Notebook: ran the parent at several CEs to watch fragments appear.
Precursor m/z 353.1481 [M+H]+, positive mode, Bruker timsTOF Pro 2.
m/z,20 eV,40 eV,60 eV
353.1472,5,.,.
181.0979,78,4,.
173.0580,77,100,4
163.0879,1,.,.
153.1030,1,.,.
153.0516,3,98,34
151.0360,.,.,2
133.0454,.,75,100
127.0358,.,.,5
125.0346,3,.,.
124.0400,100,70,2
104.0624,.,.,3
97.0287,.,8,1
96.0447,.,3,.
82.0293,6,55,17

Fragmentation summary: 181.0979 C9H13N2O2+; 173.0580 C9H8F3+; 124.0400 C6H6NO2+; 82.0293 C4H4NO+
Based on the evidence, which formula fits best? C18H19F3N2O2
2D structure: Cc1onc(C)c1C(=O)N(C1CC1)C(C)c1cccc(C(F)(F)F)c1
